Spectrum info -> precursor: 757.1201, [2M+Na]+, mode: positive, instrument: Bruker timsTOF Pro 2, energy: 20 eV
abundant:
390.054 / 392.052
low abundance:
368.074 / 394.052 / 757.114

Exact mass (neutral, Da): 367.0645
Provide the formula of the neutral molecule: C17H18ClNO4S
